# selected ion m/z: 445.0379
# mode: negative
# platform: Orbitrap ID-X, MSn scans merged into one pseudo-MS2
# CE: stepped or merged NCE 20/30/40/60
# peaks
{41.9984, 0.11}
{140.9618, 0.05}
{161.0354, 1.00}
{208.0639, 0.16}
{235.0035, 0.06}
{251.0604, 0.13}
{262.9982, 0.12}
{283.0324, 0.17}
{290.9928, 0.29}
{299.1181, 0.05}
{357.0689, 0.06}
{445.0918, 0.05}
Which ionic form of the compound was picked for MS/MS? [M+Cl]-
Chemical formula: C17H16F2N4O2S2
Give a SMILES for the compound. O=S(=O)(c1cccn2c(SCc3cc(F)cc(F)c3)nnc12)N1CCCC1
What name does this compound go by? 1-[(3-{[(3,5-DIFLUOROPHENYL)METHYL]SULFANYL}-[1,2,4]TRIAZOLO[4,3-A]PYRIDIN-8-YL)SULFONYL]PYRROLIDINE
